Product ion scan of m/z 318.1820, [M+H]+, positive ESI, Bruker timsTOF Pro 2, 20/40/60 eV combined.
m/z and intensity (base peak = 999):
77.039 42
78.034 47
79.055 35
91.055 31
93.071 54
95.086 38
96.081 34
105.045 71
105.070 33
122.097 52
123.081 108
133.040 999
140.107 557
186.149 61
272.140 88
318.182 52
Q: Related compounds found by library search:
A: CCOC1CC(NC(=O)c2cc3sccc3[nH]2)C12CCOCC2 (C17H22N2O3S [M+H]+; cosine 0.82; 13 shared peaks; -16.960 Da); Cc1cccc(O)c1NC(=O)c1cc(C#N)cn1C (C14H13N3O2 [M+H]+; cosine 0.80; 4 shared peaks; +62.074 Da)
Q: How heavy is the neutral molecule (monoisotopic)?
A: 317.1739
Q: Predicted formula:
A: C17H23N3O3
Q: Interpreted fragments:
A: 140.107 C8H14NO+, 133.040 C7H5N2O+, 123.081 C8H11O+
Q: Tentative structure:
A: CCOC1CC(NC(=O)c2cc(C#N)[nH]c2C)C12CCOCC2
